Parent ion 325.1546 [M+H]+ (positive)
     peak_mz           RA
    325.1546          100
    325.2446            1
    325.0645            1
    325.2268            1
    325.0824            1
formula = C19H20N2O3
instrument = Orbitrap ID-X
collision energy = NCE 15%
